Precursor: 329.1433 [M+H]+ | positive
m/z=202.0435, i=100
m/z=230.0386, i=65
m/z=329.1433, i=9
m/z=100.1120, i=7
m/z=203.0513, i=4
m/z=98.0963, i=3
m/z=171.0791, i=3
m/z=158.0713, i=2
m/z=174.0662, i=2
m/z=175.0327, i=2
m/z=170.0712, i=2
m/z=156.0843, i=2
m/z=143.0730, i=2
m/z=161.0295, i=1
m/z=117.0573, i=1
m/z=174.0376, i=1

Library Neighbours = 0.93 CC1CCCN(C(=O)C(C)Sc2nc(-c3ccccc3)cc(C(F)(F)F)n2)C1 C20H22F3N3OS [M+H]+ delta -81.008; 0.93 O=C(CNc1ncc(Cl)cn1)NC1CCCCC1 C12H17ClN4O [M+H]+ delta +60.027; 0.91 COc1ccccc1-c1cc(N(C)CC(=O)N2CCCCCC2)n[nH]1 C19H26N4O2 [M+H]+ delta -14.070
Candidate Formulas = C9H22ClFN8S (-0.1 ppm), C17H20N4OS (+0.7 ppm), C15H22FN2O3P (+2.5 ppm), C12H24O10 (-2.8 ppm), C16H24O5S (+4.8 ppm); 24 CHNOPSFCl formulas within 5 ppm
Formula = C17H20N4OS
Fragments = 230.0386 C11H8N3OS+, 202.0435 C10H8N3S+, 100.1120 C6H14N+
Smiles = CC1CCN(C(=O)CSc2ccc(-c3cccnc3)nn2)CC1
Instrument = Orbitrap ID-X
Collision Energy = NCE 45%
